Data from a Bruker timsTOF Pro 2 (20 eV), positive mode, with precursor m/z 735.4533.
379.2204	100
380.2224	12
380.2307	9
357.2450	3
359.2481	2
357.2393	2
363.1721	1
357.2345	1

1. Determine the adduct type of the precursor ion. [2M+Na]+
2. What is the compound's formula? C19H28N6O
